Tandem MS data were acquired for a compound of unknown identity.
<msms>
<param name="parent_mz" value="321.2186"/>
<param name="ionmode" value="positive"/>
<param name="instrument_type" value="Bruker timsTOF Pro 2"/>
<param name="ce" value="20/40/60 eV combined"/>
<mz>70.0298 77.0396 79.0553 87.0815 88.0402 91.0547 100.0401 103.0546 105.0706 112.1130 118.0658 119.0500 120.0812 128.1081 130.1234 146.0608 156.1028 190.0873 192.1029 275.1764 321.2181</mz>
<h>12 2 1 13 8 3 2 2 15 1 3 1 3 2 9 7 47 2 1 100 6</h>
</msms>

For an [M+H]+ ion, the uncharged species has mass 321.2186 - 1.0073 = 320.2113 Da.
16 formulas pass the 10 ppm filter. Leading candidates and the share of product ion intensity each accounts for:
C18H28N2O3 +4.2 ppm, 94%
C12H29N6O2P +7.4 ppm, 78%
C11H25FN8O2 +9.0 ppm, 78%
Looks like C18H28N2O3 is the answer: fragments fit, +4.2 ppm, RDBE 6.
MS2 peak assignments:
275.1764 C16H23N2O2+, loss of ethanol (C2H6O)
156.1028 C8H14NO2+, loss of C10H15NO
146.0608 C9H8NO+, loss of C9H21NO2
130.1234 C7H16NO+, loss of C11H13NO2
118.0658 C8H8N+, loss of C10H21NO3
105.0706 C8H9+, loss of C10H20N2O3
88.0402 C3H6NO2+, loss of C15H23NO
87.0815 C5H11O+, loss of C13H18N2O2
70.0298 C3H4NO+, loss of C15H25NO2
Confirmed: C(OCC)c1ccccc1CNC(=O)N1CCOC(C)(CC)C1 (C18H28N2O3).
